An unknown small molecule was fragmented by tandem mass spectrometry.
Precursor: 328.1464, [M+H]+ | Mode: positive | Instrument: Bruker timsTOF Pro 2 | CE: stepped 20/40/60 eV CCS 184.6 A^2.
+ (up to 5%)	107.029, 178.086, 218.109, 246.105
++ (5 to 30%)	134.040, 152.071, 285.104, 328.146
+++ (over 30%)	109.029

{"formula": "C18H18FN3O2", "smiles": "Cc1ccc(C(=O)N2CCN(Cc3cc(C#N)ccc3F)CC2)o1"}
